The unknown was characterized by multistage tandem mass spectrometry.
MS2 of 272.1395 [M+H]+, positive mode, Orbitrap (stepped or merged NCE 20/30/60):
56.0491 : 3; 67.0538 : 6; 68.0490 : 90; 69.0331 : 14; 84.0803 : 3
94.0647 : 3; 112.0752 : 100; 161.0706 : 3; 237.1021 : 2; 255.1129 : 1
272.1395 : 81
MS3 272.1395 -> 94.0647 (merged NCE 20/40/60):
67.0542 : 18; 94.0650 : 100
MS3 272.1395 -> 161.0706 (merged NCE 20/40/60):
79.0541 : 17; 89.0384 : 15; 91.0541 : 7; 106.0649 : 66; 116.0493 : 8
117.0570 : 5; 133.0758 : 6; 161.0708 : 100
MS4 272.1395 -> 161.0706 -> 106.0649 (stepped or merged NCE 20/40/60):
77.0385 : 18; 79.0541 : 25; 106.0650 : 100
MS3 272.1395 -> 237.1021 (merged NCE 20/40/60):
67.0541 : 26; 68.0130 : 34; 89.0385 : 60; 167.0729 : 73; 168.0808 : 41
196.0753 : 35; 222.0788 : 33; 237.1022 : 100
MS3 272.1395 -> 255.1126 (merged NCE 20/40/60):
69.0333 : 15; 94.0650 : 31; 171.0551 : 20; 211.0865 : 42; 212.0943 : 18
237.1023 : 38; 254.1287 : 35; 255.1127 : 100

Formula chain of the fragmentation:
C15H18N3O2+ -(C9H10N2O2)-> C6H8N+
C15H18N3O2+ -(C6H9NO)-> C9H9N2O+ -(C2HNO)-> C7H8N+
C15H18N3O2+ -(H5NO)-> C15H13N2O+
C15H18N3O2+ -(H3N)-> C15H15N2O2+
Q: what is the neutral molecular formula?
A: C15H17N3O2
Q: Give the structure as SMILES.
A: c1(NC(=O)CC2CCNC2)cccc(-c2cnco2)c1
